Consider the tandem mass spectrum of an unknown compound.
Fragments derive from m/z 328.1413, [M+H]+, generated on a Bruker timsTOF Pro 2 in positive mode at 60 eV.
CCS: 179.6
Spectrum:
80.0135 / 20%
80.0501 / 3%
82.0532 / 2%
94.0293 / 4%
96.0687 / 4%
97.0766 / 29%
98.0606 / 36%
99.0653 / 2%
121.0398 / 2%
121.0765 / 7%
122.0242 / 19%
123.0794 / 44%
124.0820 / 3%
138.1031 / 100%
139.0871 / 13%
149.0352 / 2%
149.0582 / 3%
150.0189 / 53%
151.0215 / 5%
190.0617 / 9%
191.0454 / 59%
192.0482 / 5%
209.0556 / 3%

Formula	C16H17N5O3
Smiles	O=C(Nc1cc(CC)nc(C)n1)c1c(C)oc2ncn(C)c(=O)c12
Name	N-(6-ethyl-2-methylpyrimidin-4-yl)-3,6-dimethyl-4-oxo-3H,4H-furo[2,3-d]pyrimidine-5-carboxamide
